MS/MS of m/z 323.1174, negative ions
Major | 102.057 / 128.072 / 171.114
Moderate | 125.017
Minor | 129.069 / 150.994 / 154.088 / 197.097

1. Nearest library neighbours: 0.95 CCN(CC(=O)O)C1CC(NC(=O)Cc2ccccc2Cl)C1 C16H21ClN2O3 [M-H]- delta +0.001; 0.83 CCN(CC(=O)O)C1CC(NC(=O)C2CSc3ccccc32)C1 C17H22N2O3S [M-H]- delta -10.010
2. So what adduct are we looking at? [M-H]-
3. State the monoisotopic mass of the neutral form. 324.1241
4. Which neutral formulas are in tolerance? C16H21ClN2O3 (+1.9 ppm), C12H22F2N4S2 (-2.2 ppm), C20H21O2P (-10.0 ppm); 49 CHNOPSFCl formulas within 10 ppm
5. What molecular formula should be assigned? C16H21ClN2O3
6. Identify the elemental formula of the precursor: C16H20ClN2O3-
7. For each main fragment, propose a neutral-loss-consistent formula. 171.114 C8H15N2O2-; 128.072 C6H10NO2-; 125.017 C7H6Cl-; 102.057 C4H8NO2-
8. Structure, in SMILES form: CCN(CC(=O)O)C1CC(NC(=O)Cc2cccc(Cl)c2)C1
9. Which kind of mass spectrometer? Bruker timsTOF Pro 2
10. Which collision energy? 40 eV
11. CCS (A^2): 176.5
